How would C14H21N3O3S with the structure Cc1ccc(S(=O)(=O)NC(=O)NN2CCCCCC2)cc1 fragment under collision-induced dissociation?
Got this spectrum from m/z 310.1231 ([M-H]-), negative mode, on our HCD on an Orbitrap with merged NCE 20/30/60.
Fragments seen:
MZ;abundance;Ion
78.9729;4.7;HNO2S-
79.9807;7.4;H2NO2S-
106.0658;38.4;
170.0280;100.0;C7H8NO2S-
310.1220;30.9;C14H20N3O3S-
